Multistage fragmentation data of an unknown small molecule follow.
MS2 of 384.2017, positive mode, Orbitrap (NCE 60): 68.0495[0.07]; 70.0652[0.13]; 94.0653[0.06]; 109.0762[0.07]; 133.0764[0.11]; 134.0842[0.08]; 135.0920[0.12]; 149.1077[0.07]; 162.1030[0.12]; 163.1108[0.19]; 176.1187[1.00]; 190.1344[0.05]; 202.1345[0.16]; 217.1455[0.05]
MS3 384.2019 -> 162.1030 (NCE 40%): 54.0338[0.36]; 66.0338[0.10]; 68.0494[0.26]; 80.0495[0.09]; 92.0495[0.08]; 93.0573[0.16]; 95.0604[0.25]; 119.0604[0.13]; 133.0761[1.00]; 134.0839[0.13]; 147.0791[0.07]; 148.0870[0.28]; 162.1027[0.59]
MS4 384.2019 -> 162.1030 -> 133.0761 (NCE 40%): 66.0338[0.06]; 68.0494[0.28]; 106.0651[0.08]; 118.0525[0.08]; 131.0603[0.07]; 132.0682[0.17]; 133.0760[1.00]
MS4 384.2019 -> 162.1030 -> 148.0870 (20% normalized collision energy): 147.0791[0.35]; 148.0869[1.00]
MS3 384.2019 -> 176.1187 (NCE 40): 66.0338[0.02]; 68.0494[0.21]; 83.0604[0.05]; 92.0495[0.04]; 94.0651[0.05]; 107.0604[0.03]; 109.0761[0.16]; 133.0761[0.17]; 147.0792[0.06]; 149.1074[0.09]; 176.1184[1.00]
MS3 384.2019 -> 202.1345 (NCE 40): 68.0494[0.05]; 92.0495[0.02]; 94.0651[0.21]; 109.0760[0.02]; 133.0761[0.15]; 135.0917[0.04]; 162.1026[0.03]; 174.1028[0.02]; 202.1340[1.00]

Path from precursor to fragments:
C18H25F3N5O+ -(C9H13F3N2O)-> C9H12N3+ -(CH3N)-> C8H9N2+
C18H25F3N5O+ -(C9H13F3N2O)-> C9H12N3+ -(CH2)-> C8H10N3+
C18H25F3N5O+ -(C8H11F3N2O)-> C10H14N3+
Q: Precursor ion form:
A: [M+H]+
Q: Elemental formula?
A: C18H24F3N5O
Q: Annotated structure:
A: Cc1cc(N2CCN(C3CCN(CC(F)(F)F)C3=O)CC2)nc(C2CC2)n1
